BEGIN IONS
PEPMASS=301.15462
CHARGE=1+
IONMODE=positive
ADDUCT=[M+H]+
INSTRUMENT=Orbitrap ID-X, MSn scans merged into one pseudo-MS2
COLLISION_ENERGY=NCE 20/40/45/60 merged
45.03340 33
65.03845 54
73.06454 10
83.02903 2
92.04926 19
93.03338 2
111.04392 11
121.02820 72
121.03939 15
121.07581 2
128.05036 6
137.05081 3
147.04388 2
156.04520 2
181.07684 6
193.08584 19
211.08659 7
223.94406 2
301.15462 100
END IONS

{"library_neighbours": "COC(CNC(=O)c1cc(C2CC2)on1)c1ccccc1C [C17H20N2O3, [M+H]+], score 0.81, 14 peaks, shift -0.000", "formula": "C17H20N2O3", "smiles": "CCOCCOc1ccc(C(=O)NCc2cccnc2)cc1"}
